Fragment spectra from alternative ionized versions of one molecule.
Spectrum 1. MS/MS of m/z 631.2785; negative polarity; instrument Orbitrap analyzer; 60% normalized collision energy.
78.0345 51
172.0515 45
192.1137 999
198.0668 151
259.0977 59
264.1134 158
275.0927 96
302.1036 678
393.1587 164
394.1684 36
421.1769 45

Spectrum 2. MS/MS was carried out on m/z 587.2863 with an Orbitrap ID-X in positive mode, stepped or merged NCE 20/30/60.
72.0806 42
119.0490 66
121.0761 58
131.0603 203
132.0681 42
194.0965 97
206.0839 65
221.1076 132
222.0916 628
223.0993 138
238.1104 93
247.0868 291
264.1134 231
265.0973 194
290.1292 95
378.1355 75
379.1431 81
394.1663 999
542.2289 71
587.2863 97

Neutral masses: 586.2803 from 631.2785 as [M+HCOO]-, 586.2790 from 587.2863 as [M+H]+.
{"formula": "C34H34N8O2", "fragments": "from the [M+HCOO]- precursor, 302.1036 C17H12N5O-; 275.0927 C16H11N4O-; 264.1134 C16H14N3O-; 192.1137 C10H14N3O-; 78.0345 C5H4N-", "class": "Anilides", "name": "PDGFRalpha kinase inhibitor 1", "smiles": "Cc1ccc(NC(=O)c2ccc(CN(CCN(C)C)C(=O)c3cccnc3)cc2)cc1Nc1nccc(-c2cccnc2)n1"}
